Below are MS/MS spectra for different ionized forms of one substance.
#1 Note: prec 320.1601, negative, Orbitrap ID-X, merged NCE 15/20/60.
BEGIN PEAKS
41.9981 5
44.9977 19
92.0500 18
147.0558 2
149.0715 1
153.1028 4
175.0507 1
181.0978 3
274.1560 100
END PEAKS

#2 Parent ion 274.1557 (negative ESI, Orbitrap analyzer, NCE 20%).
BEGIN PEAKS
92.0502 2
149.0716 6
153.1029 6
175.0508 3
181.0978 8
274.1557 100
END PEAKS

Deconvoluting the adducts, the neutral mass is 275.1619 from 320.1601 as [M+HCOO]-; 275.1630 from 274.1557 as [M-H]-.
FORMULA	C15H21N3O2
FRAGMENTS	from the [M-H]- precursor, 181.0978 C9H13N2O2-; 175.0508 C9H7N2O2-; 153.1029 C8H13N2O-; 149.0716 C8H9N2O-
SMILES	N(C(=O)CNC(=O)c1cccnc1C)C1CCCCC1
